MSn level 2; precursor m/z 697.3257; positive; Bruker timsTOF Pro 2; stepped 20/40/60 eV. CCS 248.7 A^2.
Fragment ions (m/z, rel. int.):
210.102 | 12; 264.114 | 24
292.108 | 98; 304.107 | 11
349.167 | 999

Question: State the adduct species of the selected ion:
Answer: [2M+H]+
Question: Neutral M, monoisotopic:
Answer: 348.1586
Question: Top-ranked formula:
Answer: C20H20N4O2
Question: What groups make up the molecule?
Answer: amide, lactam, benzene ring, imidazole
Question: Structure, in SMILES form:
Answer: CCN1CC(C(=O)Nc2cccc(-c3nc4ccccc4[nH]3)c2)CC1=O
